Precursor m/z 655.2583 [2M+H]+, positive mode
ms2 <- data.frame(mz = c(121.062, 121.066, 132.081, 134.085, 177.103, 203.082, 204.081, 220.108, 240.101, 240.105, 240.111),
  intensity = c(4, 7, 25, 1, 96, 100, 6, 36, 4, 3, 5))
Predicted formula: C14H21N3O4S. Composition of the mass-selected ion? C28H43N6O8S2+. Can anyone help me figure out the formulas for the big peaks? 240.105 C12H18NO2S+; 220.108 C11H14N3O2+; 203.082 C11H11N2O2+; 177.103 C10H13N2O+; 132.081 C9H10N+. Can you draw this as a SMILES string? C(c1ccc(NC(C)C(=O)NC(N)=O)cc1)S(=O)(=O)C(C)C. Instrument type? Bruker timsTOF Pro 2. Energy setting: 60 eV. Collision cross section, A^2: 239.0.
